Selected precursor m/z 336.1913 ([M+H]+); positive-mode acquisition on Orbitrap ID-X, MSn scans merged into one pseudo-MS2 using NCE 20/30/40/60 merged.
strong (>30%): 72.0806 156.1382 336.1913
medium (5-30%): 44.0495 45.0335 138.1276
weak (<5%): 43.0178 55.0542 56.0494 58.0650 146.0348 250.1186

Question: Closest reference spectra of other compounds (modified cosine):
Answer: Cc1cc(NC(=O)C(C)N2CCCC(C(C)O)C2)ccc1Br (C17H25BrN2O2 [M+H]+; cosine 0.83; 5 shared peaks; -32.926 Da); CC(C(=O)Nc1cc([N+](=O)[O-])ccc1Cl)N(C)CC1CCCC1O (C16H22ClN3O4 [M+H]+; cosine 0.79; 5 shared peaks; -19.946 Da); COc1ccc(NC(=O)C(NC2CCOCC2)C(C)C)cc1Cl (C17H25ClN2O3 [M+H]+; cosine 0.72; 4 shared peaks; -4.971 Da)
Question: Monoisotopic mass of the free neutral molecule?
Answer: 335.1845
Question: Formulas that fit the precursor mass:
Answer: C15H27F2N3OS (-0.8 ppm), C17H25N3O4 (-1.4 ppm), C18H26FN3S (+2.6 ppm), C8H24F3N9S (+3.8 ppm); 14 CHNOPSFCl formulas within 5 ppm
Question: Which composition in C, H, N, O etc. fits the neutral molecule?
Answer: C17H25N3O4
Question: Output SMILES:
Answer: C(C)(O)C1CCCN(C(C)C(=O)Nc2cccc([N+](=O)[O-])c2C)C1
